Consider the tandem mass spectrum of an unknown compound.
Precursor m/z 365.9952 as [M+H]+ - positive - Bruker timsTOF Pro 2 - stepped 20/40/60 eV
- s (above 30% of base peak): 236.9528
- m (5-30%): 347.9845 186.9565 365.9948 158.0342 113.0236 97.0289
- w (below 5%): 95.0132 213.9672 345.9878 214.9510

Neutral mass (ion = [M+H]+): 365.9952 - 1.0073 = 364.9879 Da.
Elemental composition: C13H11BrF3NO3, +1.3 ppm, RDBE 7.
Fragment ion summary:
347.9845 C13H10BrF3NO2+, loss of water (H2O)
236.9528 C8H5BrF3+, loss of C5H7NO3
158.0342 C8H5F3+, loss of C5H7BrNO3
113.0236 C5H5O3+, loss of C8H7BrF3N
97.0289 C5H5O2+, loss of C8H7BrF3NO
95.0132 C5H3O2+, loss of C8H9BrF3NO
Record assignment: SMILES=O=C(O)C1(C(=O)NCc2ccc(Br)cc2C(F)(F)F)CC1; formula=C13H11BrF3NO3
Isomers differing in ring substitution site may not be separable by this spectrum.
